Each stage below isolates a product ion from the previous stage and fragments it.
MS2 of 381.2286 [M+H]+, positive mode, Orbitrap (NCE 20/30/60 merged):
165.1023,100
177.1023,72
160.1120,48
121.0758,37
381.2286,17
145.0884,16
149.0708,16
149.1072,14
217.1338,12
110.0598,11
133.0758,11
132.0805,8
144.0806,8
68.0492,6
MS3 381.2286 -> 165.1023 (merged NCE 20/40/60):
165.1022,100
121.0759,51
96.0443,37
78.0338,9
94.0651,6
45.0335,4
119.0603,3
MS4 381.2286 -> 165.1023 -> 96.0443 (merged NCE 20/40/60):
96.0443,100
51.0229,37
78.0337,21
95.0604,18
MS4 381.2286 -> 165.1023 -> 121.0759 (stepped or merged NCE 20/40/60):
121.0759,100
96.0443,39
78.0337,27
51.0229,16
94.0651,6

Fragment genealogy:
C22H29N4O2+ -(C13H16N2O)-> C9H13N2O+ -(C4H7N)-> C5H6NO+
C22H29N4O2+ -(C13H16N2O)-> C9H13N2O+ -(C2H4O)-> C7H9N2+
Question: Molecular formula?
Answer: C22H28N4O2
Question: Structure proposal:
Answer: CN(C)c1ccc(C2(C(=O)NCc3cccnc3N3CCOCC3)CC2)cc1
